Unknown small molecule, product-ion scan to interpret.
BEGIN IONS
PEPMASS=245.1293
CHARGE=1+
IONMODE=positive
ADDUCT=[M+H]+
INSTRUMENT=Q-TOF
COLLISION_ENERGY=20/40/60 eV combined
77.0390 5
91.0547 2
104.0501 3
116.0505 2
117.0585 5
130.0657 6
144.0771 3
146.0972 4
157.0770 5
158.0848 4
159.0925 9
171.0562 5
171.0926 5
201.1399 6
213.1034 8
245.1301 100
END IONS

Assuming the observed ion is [M+H]+, M is 245.1293 - 1.0073 = 244.1220 Da.
There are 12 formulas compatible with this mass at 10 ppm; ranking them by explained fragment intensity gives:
C14H16N2O2 +3.5 ppm, 89%
C7H13FN8O +9.8 ppm, 67%
C6H18ClFN6O +2.3 ppm, 21%
C7H16N8S +0.7 ppm, 15%
Assigning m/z 213.1034 as C13H13N2O+ works for C14H16N2O2; the same peak has no subformula in C7H13FN8O.
The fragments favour C14H16N2O2 (+3.5 ppm; RDBE 8).
Going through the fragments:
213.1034 C13H13N2O+, loss of methanol (CH4O)
201.1399 C13H17N2+, loss of carbon dioxide (CO2)
171.0926 C11H11N2+, loss of C3H6O2 (methyl acetate or propionic acid)
171.0562 C10H7N2O+, loss of C4H10O
159.0925 C10H11N2+, loss of C4H6O2
158.0848 C10H10N2+, loss of C4H7O2
157.0770 C10H9N2+, loss of C4H8O2
77.0390 C6H5+, loss of C8H12N2O2; phenyl
For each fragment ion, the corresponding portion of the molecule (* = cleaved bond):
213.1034 *C(=O)c1cnn(-c2ccccc2)c1CCC
171.0926 *CCc1c(*)cnn1-c1ccccc1
171.0562 *C(=O)c1cnn(-c2ccccc2)c1*
159.0925 *Cc1c(*)cnn1-c1ccccc1
The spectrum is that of methyl 1-phenyl-5-propyl-1H-pyrazole-4-carboxylate, C14H16N2O2, SMILES c1(-n2ncc(C(=O)OC)c2CCC)ccccc1.
